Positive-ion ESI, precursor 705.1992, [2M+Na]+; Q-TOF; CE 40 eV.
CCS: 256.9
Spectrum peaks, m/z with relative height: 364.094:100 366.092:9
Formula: C14H19N3O5S
Precursor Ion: C28H38N6NaO10S2+
